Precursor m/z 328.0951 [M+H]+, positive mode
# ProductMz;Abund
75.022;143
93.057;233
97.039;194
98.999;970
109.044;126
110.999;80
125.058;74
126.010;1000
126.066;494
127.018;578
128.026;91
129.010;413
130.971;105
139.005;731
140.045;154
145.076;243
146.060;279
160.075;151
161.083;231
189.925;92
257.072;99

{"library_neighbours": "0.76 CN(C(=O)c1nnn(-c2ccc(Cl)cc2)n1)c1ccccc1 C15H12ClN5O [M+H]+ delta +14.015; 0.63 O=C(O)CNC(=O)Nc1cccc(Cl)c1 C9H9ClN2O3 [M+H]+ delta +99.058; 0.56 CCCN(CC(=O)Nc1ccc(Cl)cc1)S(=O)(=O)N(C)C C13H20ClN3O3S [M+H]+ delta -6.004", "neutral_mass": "327.0887", "candidate_formulas": "C16H14ClN5O (-2.6 ppm), C8H16Cl2FN9 (-3.5 ppm), C9H18F5N3S2 (+4.9 ppm); 36 CHNOPSFCl formulas within 5 ppm", "formula": "C16H14ClN5O", "smiles": "Cc1cccc(NC(=O)c2nnn(-c3ccc(Cl)cc3)n2)c1C", "instrument": "Orbitrap ID-X", "collision_energy": "NCE 60%"}
